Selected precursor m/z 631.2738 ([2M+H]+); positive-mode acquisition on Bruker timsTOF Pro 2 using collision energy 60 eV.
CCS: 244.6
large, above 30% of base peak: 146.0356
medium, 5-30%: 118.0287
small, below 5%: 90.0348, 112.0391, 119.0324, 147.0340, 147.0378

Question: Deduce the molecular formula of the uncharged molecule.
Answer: C15H17N5O3
Question: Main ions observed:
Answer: 146.0356 C7H4N3O+
Question: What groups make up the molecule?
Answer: amide; imide; benzene ring
Question: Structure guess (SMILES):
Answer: CCCN(C(=O)c1ccc2[nH]nnc2c1)C1CC(=O)N(C)C1=O
